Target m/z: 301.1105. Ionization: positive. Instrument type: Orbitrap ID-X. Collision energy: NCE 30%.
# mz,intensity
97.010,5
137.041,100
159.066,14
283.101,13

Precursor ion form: [M+H]+. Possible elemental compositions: C16H17N2O2P (+1.5 ppm), C11H18F2O7 (+3.9 ppm), C15H16N4OS (-4.2 ppm); 20 CHNOPSFCl formulas within 5 ppm. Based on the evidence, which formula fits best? C15H16N4OS. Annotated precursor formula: C15H17N4OS+. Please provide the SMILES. CC(O)(CNc1ncnc2cnccc12)Cc1ccsc1.
